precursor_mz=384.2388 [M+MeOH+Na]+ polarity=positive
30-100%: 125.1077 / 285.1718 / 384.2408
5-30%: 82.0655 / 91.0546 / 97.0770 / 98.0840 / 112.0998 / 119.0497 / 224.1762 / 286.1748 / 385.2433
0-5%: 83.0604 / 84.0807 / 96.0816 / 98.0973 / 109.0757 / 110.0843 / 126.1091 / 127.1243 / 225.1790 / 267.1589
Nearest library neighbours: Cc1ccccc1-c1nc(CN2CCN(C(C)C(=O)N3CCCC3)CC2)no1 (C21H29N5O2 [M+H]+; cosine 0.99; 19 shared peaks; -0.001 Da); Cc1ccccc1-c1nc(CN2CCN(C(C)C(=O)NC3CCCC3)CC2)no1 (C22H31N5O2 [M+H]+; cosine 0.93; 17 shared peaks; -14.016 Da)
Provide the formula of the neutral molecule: C18H27N5O
What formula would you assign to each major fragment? 285.1718 C16H21N4O+; 267.1589 C14H20N4Na+; 127.1243 C7H15N2+; 125.1077 C7H13N2+; 112.0998 C6H12N2+; 110.0843 C6H10N2+; 82.0655 C5H8N+
Anyone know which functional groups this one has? amide, tertiary amine, pyridine, piperidine, pyrazole
Can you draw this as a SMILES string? Cc1cc(C(=O)N2CCC(CN(C)C)CC2)c2c(C)nn(C)c2n1
Instrument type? Bruker timsTOF Pro 2
CE: 20/40/60 eV combined
Collision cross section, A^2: 277.1
